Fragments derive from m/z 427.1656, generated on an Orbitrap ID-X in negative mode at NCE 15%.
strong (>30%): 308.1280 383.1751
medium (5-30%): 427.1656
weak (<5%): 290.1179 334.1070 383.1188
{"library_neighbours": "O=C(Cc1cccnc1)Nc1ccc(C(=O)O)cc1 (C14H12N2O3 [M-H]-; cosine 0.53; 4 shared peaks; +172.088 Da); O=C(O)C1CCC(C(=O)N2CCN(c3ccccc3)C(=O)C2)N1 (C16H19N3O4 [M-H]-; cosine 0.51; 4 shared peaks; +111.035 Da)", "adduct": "[M-H]-", "formula": "C26H24N2O4", "fragments": "383.1751 C25H23N2O2-; 334.1070 C20H16NO4-; 308.1280 C19H18NO3-; 290.1179 C19H16NO2-", "neutral_losses": "CO2 (carbon dioxide) to 383.1751", "class": "Organooxygen compounds / Carbonyl compounds", "smiles": "O=C(Nc1ccccc1)Nc1ccc(-c2ccc(C(=O)C3CCCC3C(=O)O)cc2)cc1"}
